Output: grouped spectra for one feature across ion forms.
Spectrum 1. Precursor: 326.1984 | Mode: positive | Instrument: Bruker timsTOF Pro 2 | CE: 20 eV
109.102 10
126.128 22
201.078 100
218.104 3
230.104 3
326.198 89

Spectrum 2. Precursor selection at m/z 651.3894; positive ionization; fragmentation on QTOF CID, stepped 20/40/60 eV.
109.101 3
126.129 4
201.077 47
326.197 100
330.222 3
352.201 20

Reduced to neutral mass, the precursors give 325.1911 from 326.1984 as [M+H]+; 325.1911 from 651.3894 as [2M+H]+.
Formula	C18H23N5O
Fragments	from the [M+H]+ precursor, 218.104 C10H12N5O+; 201.078 C10H9N4O+; 126.128 C8H16N+; 109.102 C8H13+
Smiles	O=C(NCc1cccc(-n2cncn2)c1)NCC(C1CC1)C1CC1
Name	3-(2,2-dicyclopropylethyl)-1-{[3-(1H-1,2,4-triazol-1-yl)phenyl]methyl}urea
